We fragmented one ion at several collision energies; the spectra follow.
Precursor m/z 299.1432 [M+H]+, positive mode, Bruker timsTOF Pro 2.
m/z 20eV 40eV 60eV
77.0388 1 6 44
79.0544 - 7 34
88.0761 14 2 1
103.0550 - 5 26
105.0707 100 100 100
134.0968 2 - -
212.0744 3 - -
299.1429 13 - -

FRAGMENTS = 105.0707 C8H9+; 103.0550 C8H7+; 88.0761 C4H10NO+; 79.0544 C6H7+; 77.0388 C6H5+
FORMULA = C14H22N2O3S
SMILES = Cc1ccccc1CNCCS(=O)(=O)N1CCOCC1
